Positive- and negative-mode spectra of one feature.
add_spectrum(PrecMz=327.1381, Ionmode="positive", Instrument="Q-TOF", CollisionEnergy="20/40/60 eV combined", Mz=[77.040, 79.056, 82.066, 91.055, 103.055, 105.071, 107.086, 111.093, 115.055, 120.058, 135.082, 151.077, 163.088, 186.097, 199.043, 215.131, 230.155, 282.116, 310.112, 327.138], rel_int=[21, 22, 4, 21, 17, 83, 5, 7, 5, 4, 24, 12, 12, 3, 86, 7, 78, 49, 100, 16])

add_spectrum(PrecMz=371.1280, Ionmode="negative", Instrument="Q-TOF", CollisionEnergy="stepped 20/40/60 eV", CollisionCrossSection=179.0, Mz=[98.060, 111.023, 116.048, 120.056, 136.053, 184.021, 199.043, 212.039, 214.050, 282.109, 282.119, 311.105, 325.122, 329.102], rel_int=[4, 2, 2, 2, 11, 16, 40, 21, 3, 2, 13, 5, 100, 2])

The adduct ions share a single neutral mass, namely 326.1308 from 327.1381 as [M+H]+, 326.1298 from 371.1280 as [M+HCOO]-.
Molecular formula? C15H22N2O4S. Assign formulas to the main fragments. from the [M+H]+ precursor, 310.112 C15H20NO4S+, 282.116 C14H20NO3S+, 199.043 C9H11O3S+, 135.082 C9H11O+, 105.071 C8H9+. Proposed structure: COc1c(C)cc(S(=O)(=O)N2CC(C)C(C(N)=O)C2)cc1C. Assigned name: (3S,4S)-1-(4-methoxy-3,5-dimethylbenzenesulfonyl)-4-methylpyrrolidine-3-carboxamide.
